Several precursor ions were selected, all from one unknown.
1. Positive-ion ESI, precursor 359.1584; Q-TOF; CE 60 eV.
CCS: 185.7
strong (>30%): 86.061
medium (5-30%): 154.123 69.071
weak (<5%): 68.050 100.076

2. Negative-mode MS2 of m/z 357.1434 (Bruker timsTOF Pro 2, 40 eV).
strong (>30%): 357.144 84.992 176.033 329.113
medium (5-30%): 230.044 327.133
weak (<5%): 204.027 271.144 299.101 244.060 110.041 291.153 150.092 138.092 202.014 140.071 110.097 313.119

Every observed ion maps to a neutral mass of 358.1511 from 359.1584 as [M+H]+, 358.1507 from 357.1434 as [M-H]-.
formula	C17H21F3N2O3
fragments	from the [M-H]- precursor, 329.113 C15H16F3N2O3-, 327.133 C16H18F3N2O2-, 230.044 C10H7F3NO2-, 176.033 C7H5F3NO-, 84.992 CF3O-
smiles	c1cc(NC(=O)C2COCCN2CC2CCC2)cc(OC(F)(F)F)c1
